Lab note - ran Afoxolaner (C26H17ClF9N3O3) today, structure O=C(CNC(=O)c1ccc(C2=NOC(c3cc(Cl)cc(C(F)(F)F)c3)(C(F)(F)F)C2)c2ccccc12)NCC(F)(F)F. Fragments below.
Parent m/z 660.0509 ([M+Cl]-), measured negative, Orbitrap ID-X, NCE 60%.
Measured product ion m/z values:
> 30 %: 65.9980 95.0247 113.0152 161.0164 166.0658 245.9931 262.0613 290.0561
